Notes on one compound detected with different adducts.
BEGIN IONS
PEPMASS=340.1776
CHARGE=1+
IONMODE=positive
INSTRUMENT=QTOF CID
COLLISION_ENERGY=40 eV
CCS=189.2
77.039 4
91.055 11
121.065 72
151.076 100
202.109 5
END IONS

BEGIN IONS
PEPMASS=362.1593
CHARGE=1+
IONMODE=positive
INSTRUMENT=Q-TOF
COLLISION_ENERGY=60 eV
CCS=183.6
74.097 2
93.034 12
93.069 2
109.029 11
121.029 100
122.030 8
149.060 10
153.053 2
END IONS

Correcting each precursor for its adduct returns 339.1703 from 340.1776 as [M+H]+; 339.1701 from 362.1593 as [M+Na]+.
Formula	C18H21N5O2
Fragments	from the [M+H]+ precursor, 202.109 C10H12N5+, 151.076 C9H11O2+, 121.065 C8H9O+, 91.055 C7H7+, 77.039 C6H5+
Smiles	COc1ccc(CNc2cncc(-n3nc(C)cc3C)n2)c(OC)c1
Name	N-[(2,4-dimethoxyphenyl)methyl]-6-(3,5-dimethyl-1H-pyrazol-1-yl)pyrazin-2-amine
